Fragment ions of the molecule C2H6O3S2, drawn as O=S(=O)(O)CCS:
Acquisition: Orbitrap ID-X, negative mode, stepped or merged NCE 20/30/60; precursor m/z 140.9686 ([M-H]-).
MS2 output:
79.9569:27 80.9648:100 138.9528:4 140.9686:29
